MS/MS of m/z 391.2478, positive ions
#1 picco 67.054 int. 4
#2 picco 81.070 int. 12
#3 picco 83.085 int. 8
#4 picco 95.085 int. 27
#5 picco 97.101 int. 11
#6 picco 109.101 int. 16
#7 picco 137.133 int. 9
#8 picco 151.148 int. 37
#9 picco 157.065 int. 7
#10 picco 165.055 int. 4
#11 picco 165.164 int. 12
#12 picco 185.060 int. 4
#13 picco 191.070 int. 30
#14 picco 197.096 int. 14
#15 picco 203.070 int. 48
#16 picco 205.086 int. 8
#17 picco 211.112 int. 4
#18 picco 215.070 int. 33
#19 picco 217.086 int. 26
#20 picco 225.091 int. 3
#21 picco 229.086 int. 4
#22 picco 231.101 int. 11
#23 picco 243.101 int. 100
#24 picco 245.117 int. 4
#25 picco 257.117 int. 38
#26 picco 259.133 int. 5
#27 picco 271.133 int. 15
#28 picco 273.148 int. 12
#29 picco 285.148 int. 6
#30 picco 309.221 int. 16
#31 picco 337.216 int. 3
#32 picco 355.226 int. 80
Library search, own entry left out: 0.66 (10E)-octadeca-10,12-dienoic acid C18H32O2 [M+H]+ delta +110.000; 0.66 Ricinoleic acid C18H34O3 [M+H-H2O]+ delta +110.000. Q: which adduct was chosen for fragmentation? [M+H]+. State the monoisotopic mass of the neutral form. 390.2406. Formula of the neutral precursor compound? C23H34O5. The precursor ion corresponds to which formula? C23H35O5+. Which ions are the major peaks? 355.226 C23H31O3+; 257.117 C16H17O3+; 243.101 C15H15O3+; 215.070 C13H11O3+; 203.070 C12H11O3+; 191.070 C11H11O3+; 151.148 C11H19+; 95.085 C7H11+. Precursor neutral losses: H4O2 (two waters) to 355.226. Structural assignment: c1cc2c(c(OCC(=O)O)c1)CC1CC(O)C(CCC(O)CCCCC)C1C2. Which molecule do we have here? Treprostinil. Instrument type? Orbitrap ID-X. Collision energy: 20% (normalized).
